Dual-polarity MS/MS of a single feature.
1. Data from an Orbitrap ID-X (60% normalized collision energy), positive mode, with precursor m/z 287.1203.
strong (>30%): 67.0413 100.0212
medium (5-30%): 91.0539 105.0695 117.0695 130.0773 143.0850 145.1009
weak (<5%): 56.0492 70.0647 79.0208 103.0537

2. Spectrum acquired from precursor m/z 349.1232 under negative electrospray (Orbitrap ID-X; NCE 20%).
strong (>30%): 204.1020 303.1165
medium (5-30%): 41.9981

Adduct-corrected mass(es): 304.1236 from 287.1203 as [M+H-H2O]+; 304.1250 from 349.1232 as [M+HCOO]-.
Question: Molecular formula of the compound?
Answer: C16H20N2O2S
Question: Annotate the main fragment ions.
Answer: from the [M+HCOO]- precursor, 303.1165 C16H19N2O2S-; 204.1020 C12H14NO2-; 41.9981 CNO-
Question: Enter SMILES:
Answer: CC(O)(CCc1ccccc1)CNC(=O)Nc1cccs1
